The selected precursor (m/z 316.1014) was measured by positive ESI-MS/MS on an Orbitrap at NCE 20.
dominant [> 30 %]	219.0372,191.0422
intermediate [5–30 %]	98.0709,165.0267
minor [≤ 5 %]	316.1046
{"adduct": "[M+H]+", "formula": "C12H12F3N5O2", "precursor_ion": "C12H13F3N5O2+", "fragments": "219.0372 C8H6F3N2O2+, 191.0422 C7H6F3N2O+, 98.0709 C4H8N3+", "smiles": "CC(C(=O)Nc1cnn(C)c1)n1nc(C(F)(F)F)ccc1=O"}
